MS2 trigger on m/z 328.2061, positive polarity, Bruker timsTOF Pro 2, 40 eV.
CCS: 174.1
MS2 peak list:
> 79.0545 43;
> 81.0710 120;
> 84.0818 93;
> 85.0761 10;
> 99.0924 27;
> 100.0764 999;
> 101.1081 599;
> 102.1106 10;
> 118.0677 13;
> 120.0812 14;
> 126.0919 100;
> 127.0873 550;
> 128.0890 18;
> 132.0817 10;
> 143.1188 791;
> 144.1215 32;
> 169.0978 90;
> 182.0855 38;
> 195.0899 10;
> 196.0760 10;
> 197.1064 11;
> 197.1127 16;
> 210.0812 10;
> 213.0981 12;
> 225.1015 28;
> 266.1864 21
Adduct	[M+H]+
Neutral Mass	327.1980
Precursor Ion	C16H30N3O2S+
Fragments	143.1188 C7H15N2O+; 127.0873 C6H11N2O+; 101.1081 C5H13N2+; 100.0764 C5H10NO+; 81.0710 C6H9+
Formula	C16H29N3O2S
Rdbe	4
Groups	amide; urea; thioether
Smiles	CCSC1CCCC(NC(=O)N2CCCN(C(C)=O)CC2)C1
